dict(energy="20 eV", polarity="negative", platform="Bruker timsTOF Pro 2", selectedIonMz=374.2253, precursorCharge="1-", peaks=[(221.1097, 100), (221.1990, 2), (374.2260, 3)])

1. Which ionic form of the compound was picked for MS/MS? [M-H]-
2. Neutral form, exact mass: 375.2322
3. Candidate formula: C21H30FN3O2
4. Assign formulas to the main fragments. 221.1097 C12H14FN2O-
5. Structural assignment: CC1CCC(CNC(=O)N2CCC(C(=O)Nc3cccc(F)c3)CC2)CC1
